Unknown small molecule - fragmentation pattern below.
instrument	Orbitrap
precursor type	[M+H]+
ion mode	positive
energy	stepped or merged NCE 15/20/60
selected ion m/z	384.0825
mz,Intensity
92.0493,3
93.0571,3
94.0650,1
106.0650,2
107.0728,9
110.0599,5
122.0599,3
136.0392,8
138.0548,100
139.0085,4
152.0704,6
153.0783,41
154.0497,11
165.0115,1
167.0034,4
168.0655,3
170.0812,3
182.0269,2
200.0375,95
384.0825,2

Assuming [M+H]+, what neutral mass results? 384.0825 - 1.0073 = 383.0752 Da.
Formula: C16H15F2N3O4S, +0.2 ppm, RDBE 10 (one of 82 candidates at 5 ppm).
Reading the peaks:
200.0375 C8H10NO3S+, loss of C8H6F2N2O
167.0034 C7H5NO2S+, loss of C9H11F2N2O2
153.0783 C8H11NO2+, loss of C8H5F2N2O2S
152.0704 C8H10NO2+, loss of C8H6F2N2O2S
139.0085 C6H5NOS+, loss of C10H11F2N2O3
138.0548 C7H8NO2+, loss of C9H8F2N2O2S
136.0392 C7H6NO2+, loss of C9H10F2N2O2S
110.0599 C6H8NO+, loss of C10H8F2N2O3S
107.0728 C7H9N+, loss of C9H7F2N2O4S
Likely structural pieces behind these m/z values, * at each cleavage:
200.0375 *[S+]([O-])Cc1nccc(OC)c1OC
153.0783 *Cc1nccc(OC)c1OC
152.0704 *Cc1nccc(OC)c1OC
138.0548 *c1nccc(OC)c1OC
This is pantoprazole (C16H15F2N3O4S): COc1ccnc(C[S+]([O-])c2nc3ccc(OC(F)F)cc3[nH]2)c1OC
